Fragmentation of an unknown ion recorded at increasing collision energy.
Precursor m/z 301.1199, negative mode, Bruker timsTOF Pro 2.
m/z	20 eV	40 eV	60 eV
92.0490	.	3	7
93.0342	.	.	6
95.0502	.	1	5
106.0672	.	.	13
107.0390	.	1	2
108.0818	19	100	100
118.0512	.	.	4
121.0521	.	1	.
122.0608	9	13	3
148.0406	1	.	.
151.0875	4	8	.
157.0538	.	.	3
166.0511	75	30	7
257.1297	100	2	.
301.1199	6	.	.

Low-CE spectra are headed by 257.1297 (C15H17N2O2-); high-CE spectra are headed by 108.0818 (C7H10N-).
Adduct: [M-H]-
Fragments: 257.1297 C15H17N2O2-; 166.0511 C8H8NO3-; 122.0608 C7H8NO-; 108.0818 C7H10N-; 106.0672 C7H8N-
Formula: C16H18N2O4
Smiles: CC(C)c1[nH]ccc1C(=O)N1CCc2occc2C1C(=O)O
Name: 5-[2-(propan-2-yl)-1H-pyrrole-3-carbonyl]-4H,5H,6H,7H-furo[3,2-c]pyridine-4-carboxylic acid
